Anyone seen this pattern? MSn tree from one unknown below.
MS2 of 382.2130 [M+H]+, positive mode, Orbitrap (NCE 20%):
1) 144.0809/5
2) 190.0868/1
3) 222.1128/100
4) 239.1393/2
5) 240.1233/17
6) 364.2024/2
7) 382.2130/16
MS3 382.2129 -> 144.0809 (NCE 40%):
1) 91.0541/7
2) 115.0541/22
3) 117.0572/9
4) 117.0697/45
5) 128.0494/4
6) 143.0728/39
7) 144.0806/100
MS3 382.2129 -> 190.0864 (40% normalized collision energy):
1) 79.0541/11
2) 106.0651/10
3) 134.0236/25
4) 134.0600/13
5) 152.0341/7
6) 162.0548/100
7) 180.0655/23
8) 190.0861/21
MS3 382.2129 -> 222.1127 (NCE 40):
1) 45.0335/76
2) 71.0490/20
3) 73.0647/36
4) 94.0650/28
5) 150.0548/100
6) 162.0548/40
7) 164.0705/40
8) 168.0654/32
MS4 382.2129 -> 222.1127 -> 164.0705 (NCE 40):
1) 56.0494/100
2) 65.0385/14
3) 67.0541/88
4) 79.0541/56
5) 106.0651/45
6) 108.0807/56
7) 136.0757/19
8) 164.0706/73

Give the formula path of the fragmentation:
C22H28N3O3+ -(C12H18N2O3)-> C10H10N+
C22H28N3O3+ -(C11H16N2O)-> C11H12NO2+
C22H28N3O3+ -(C10H12N2)-> C12H16NO3+ -(C3H6O)-> C9H10NO2+
1. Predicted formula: C22H27N3O3
2. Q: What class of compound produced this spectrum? Indoles
3. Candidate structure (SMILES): C(COC)Cn1c(C)cc(C)c(C(=O)NCCc2c[nH]c3ccccc23)c1=O
